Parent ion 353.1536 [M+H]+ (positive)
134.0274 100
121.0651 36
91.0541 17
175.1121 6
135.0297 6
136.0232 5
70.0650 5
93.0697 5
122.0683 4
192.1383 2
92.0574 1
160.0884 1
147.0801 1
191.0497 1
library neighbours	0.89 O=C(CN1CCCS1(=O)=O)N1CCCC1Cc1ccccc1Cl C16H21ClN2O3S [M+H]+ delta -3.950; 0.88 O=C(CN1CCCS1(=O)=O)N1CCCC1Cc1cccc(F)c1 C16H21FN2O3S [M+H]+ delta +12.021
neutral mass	352.1457
formula	C17H24N2O4S
fragments	175.1121 C12H15O+; 134.0274 C4H8NO2S+; 121.0651 C8H9O+; 91.0541 C7H7+; 70.0650 C4H8N+
rdbe	7
smiles	COc1ccccc1CC1CCCN1C(=O)CN1CCCS1(=O)=O
instrument	Bruker timsTOF Pro 2
collision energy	40 eV
ccs	175.4
